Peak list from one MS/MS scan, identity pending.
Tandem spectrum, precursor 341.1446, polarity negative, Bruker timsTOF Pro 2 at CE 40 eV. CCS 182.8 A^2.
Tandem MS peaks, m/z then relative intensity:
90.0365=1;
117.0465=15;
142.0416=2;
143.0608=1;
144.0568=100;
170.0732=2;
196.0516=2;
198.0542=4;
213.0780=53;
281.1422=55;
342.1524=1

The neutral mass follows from [M-H]- as 341.1446 + 1.0073 = 342.1519 Da.
55 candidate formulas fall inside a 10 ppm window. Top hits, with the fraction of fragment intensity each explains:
C18H22N4OS +1.3 ppm, 100%
C13H17F3N8 -2.8 ppm, 100%
C17H27ClN2OS -4.1 ppm, 100%
C20H23ClN2O +5.8 ppm, 100%
C19H23N2O2P +6.3 ppm, 100%
NOTE: C18H22N4OS and C13H17F3N8 tie on coverage -> reporting C18H22N4OS (+1.3 ppm, RDBE 10)
With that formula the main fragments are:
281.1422 C16H17N4O-, loss of C2H4S
213.0780 C11H9N4O-, loss of C7H12S
198.0542 C10H6N4O-, loss of C8H15S
144.0568 C8H6N3-, loss of C10H15NOS
Proposed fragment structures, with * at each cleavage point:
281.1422 *N(CC1(*)CCCCC1)C(=O)c1nnc2ccccc2c1N
144.0568 *c1nnc2ccccc2c1N
The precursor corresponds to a C18H22N4OS species with structure Nc1c(C(=O)N2CCSC3(CCCCC3)C2)nnc2ccccc12.
